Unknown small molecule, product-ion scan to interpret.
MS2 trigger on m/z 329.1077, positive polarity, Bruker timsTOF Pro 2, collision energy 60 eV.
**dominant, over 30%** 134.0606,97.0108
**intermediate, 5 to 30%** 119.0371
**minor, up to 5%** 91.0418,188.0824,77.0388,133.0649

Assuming [M+H]+, what neutral mass results? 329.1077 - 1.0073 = 328.1004 Da.
Mass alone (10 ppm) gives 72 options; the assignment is C16H16N4O2S, error +3.1 ppm, RDBE 11.
Can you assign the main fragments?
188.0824 C10H10N3O+, loss of C6H7NOS
97.0108 C5H5S+, loss of C11H12N4O2
Fragment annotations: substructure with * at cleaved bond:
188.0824 *Cc1n[nH]c(-c2ccc(OC)cc2)n1
97.0108 *Cc1cccs1
ID: c1ccc(CC(=O)NCc2n[nH]c(-c3ccc(OC)cc3)n2)s1  FORMULA: C16H16N4O2S
